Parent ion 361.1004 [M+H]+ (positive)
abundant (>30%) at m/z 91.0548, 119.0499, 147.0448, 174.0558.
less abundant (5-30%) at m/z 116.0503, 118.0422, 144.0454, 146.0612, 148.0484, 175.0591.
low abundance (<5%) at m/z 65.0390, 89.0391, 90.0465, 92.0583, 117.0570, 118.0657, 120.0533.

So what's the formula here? C18H14F2N2O4
Annotated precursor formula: C18H15F2N2O4+
Best-matching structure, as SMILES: Cc1ccc2c(c1)C(=O)N(CC(=O)Nc1cccc(OC(F)F)c1)C2=O
Which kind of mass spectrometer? Bruker timsTOF Pro 2
Collision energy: 60 eV
Collision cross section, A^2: 180.0
